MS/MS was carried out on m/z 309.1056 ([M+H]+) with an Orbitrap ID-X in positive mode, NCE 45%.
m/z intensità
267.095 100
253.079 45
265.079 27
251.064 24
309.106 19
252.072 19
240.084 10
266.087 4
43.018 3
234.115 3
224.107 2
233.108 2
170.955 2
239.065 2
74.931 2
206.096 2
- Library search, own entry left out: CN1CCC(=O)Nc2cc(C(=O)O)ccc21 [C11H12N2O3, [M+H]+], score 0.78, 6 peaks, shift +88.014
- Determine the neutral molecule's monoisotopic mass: 308.0983
- Candidate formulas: C18H16N2OS (0.0 ppm), C9H20Cl2F2N4O (+0.3 ppm), C7H19ClF2N6OS (-4.7 ppm); 25 CHNOPSFCl formulas within 5 ppm
- Suggest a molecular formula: C18H16N2OS
- Exercise: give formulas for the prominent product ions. 267.095 C16H15N2S+; 265.079 C16H13N2S+; 253.079 C15H13N2S+
- Resolved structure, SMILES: CC(=O)CSc1nc2c(c(-c3ccccc3)c1C#N)CCC2
